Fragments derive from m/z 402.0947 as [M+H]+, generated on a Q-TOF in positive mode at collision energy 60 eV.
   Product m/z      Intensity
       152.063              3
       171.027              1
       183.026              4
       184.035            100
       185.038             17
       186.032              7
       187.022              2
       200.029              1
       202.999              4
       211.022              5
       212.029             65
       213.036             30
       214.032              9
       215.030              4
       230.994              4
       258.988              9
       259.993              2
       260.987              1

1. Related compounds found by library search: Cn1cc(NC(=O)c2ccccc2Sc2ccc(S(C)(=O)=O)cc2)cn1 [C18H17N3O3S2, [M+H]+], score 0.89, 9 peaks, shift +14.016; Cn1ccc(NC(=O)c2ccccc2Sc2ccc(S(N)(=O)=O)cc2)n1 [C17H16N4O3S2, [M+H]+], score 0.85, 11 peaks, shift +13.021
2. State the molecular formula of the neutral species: C19H19N3O3S2
3. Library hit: 2-{[4-(ethanesulfonyl)phenyl]sulfanyl}-N-(1-methyl-1H-pyrazol-4-yl)benzamide
4. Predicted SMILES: CCS(=O)(=O)c1ccc(Sc2ccccc2C(=O)Nc2cnn(C)c2)cc1
